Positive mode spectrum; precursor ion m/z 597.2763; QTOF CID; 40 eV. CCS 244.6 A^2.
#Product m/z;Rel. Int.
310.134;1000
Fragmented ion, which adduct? [2M+Na]+
Neutral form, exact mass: 287.1434
Determine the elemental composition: C16H18FN3O
